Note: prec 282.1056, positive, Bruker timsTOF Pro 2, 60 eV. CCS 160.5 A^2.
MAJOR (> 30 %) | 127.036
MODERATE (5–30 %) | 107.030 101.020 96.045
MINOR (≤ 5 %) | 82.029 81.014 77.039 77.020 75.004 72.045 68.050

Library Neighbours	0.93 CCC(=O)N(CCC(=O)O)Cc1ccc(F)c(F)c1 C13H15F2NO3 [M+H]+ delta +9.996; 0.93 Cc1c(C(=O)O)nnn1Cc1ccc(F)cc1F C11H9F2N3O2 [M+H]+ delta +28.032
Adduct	[M+H]+
Candidate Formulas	C10H14F3N3O3 (-1.4 ppm), C13H13F2N3O2 (+2.6 ppm), C13H16FN3OS (-5.3 ppm), C7H15F4N3O4 (-5.5 ppm); 22 CHNOPSFCl formulas within 10 ppm
Formula	C13H13F2N3O2
Fragments	127.036 C7H5F2+; 107.030 C7H4F+; 96.045 C5H6NO+; 77.039 C6H5+; 68.050 C4H6N+
Diagnostic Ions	77.039 = phenyl
Name	1-[(2,5-difluorophenyl)methyl]-3-[(3-methyl-1,2-oxazol-5-yl)methyl]urea
Smiles	Cc1cc(CNC(=O)NCc2cc(F)ccc2F)on1
